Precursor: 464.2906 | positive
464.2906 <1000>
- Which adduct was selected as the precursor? [M+H]+
- What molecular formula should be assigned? C28H37N3O3
- Assign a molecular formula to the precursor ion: C28H38N3O3+
- MS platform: Orbitrap ID-X
- Collision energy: NCE 20%
